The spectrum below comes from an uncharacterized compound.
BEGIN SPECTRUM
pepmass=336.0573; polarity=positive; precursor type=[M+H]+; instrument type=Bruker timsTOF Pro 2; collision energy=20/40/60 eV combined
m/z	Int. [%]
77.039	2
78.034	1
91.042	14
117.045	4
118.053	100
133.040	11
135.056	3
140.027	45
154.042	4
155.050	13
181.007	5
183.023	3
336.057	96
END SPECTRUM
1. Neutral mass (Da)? 335.0495
2. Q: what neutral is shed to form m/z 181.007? C8H10ClN
3. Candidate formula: C15H14ClN3O2S
4. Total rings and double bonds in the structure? 10
5. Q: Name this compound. N-(2-chlorophenyl)-N-ethyl-1H-pyrrolo[2,3-b]pyridine-3-sulfonamide
6. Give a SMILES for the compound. Clc1ccccc1N(CC)S(=O)(=O)c1c[nH]c2ncccc12
